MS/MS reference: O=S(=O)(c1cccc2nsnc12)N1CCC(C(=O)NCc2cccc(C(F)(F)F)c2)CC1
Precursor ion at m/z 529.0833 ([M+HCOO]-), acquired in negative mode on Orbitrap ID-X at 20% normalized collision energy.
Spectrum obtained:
44.998/9
150.997/3
198.964/100
483.081/39
